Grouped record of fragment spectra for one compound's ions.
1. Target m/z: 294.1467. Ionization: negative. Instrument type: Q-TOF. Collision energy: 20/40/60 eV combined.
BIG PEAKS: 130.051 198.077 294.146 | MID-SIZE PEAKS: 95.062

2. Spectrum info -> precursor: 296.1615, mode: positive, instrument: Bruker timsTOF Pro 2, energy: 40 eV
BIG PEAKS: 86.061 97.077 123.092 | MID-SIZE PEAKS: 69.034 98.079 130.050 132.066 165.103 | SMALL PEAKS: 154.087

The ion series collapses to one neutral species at 295.1540 from 294.1467 as [M-H]-; 295.1542 from 296.1615 as [M+H]+.
{"formula": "C14H21N3O4", "fragments": "from the [M-H]- precursor, 198.077 C9H12NO4-; 130.051 C5H8NO3-; 95.062 C5H7N2-", "smiles": "Cc1cc(C)n(C(C)CC(=O)N2CCOC(C(=O)O)C2)n1"}
